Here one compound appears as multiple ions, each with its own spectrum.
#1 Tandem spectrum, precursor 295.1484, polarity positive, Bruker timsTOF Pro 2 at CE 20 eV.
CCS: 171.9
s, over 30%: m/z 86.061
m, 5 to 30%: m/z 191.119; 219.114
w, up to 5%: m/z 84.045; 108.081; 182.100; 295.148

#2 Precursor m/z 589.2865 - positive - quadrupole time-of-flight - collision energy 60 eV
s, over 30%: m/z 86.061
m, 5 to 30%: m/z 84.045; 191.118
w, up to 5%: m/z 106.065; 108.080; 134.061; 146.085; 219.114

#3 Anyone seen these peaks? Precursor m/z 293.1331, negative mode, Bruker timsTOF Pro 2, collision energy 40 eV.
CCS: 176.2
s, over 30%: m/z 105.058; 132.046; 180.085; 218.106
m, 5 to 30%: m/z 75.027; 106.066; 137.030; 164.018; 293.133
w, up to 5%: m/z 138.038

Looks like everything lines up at 294.1411 from 295.1484 as [M+H]+; 294.1396 from 589.2865 as [2M+H]+; 294.1404 from 293.1331 as [M-H]- neutral.
FORMULA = C15H22N2O2S
FRAGMENTS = from the [M-H]- precursor, 218.106 C12H14N2O2-, 180.085 C10H14NS-, 132.046 C8H6NO-, 106.066 C7H8N-, 105.058 C7H7N-
SMILES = CC(C)SCc1cccc(NC(=O)C2COCCN2)c1
NAME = N-{3-[(propan-2-ylsulfanyl)methyl]phenyl}morpholine-3-carboxamide
